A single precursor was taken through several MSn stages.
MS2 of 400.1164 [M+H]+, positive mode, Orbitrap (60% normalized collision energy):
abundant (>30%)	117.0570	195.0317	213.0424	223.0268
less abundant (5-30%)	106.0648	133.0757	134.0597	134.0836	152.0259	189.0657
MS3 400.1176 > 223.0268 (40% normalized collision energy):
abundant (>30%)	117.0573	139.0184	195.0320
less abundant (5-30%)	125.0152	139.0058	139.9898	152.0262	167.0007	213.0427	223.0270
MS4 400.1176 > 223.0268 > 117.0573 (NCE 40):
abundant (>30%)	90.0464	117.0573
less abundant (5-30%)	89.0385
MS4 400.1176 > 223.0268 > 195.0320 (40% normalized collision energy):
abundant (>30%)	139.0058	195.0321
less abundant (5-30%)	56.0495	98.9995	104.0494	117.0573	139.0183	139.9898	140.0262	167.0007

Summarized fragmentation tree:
C19H19ClN5O3+ -(C9H11N3O)-> C10H8ClN2O2+ -(C2HClNO2)-> C8H7N+
C19H19ClN5O3+ -(C9H11N3O)-> C10H8ClN2O2+ -(CO)-> C9H8ClN2O+
Q: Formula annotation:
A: C19H18ClN5O3
Q: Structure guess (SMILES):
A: NC(=O)N1CCc2cc(NC(=O)c3cc(N4CCNC4=O)ccc3Cl)ccc21
